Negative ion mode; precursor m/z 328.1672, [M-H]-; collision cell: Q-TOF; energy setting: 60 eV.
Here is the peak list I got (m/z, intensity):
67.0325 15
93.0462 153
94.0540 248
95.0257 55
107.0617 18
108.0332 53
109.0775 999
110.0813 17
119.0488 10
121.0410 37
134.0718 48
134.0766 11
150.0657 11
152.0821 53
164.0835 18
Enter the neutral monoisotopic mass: 329.1739
Precursor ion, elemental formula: C18H22N3O3-
Dominant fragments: 109.0775 C6H9N2-; 94.0540 C5H6N2-; 93.0462 C5H5N2-
The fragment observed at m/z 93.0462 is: C5H5N2-
For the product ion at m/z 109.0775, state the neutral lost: C12H13NO3
Which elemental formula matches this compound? C18H23N3O3
Total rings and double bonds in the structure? 9
Anyone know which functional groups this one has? carboxylic acid; amide; benzene ring; pyrazole
Suggested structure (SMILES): CCn1cc(C(=O)NCCc2ccc(C(=O)O)cc2)c(C(C)C)n1
